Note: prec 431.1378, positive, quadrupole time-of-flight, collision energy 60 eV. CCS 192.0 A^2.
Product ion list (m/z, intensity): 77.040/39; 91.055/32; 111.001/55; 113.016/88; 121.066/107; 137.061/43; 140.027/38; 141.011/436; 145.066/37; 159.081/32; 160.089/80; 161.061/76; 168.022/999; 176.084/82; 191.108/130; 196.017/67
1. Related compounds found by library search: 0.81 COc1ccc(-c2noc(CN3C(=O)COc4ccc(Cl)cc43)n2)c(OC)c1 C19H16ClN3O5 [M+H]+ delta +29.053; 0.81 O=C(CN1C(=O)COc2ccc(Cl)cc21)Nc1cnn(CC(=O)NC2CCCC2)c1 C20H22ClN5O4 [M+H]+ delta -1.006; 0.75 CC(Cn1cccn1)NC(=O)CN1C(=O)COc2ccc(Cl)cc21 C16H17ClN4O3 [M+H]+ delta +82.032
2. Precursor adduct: [M+H]+
3. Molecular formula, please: C22H23ClN2O5
4. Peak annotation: 191.108 C12H15O2+, 168.022 C8H7ClNO+, 141.011 C7H6ClO+
5. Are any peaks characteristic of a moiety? 77.040 = phenyl
6. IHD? 12
7. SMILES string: O(C)c1ccc(OC)c(C2CCCN2C(=O)CN2C(=O)COc3ccc(Cl)cc32)c1
